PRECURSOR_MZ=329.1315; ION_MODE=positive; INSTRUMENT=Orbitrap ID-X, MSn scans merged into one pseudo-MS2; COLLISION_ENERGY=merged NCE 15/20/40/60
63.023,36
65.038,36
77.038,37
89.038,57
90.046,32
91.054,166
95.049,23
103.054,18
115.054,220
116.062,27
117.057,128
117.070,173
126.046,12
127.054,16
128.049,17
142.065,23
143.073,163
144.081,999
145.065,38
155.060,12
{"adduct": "[M+H]+", "neutral_mass": "328.1245", "formula": "C18H20N2O2S", "groups": "sulfonamide; benzene ring; indole", "name": "N-[2-(1H-indol-3-yl)ethyl]-N,4-dimethylbenzenesulfonamide", "smiles": "Cc1ccc(S(=O)(=O)N(C)CCc2c[nH]c3ccccc23)cc1"}
